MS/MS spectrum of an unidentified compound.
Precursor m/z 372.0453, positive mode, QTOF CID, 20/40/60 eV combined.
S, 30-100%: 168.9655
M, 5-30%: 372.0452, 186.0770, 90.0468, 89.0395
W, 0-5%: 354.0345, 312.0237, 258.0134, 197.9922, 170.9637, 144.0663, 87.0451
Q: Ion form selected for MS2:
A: [M+H]+
Q: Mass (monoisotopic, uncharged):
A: 371.0368
Q: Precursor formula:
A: C15H19BrNO5+
Q: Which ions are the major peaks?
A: 186.0770 C8H12NO4+, 168.9655 C7H6Br+, 90.0468 C7H6+
Q: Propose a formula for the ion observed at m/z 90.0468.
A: C7H6+
Q: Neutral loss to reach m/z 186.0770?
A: C7H7BrO
Q: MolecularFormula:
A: C15H18BrNO5
Q: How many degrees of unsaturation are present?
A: 7
Q: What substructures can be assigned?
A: carboxylic acid, amide, benzene ring, aryl bromide
Q: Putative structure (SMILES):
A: O=C(O)CCN(Cc1cccc(Br)c1)C(=O)C1COCCO1
